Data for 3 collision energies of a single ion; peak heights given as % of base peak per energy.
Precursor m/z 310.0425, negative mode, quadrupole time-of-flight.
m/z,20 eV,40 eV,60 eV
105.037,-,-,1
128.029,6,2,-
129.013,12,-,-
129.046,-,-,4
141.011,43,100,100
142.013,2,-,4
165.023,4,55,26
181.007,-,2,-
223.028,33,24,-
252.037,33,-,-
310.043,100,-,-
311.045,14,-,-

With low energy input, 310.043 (C13H13ClN3O2S-) is the prominent product ion; with high energy input, 141.011 (C7H6ClO-) is.
Precursor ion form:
[M-H]-
Fragment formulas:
252.037 C11H11ClN3S-; 141.011 C7H6ClO-
What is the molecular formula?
C13H14ClN3O2S
What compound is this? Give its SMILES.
c1(OCC(=O)Nc2nnc(CC)s2)ccc(Cl)c(C)c1
